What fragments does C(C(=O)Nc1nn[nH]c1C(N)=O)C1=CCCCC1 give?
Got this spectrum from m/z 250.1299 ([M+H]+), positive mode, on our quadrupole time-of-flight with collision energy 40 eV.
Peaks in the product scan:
(95.0865 100%)(C7H11+) (111.0309 79%)(C3H3N4O+) (93.0711 8%)(C7H9+) (128.0567 6%)(C3H6N5O+) (67.0557 3%)(C5H7+) (123.0810 2%)(C8H11O+)
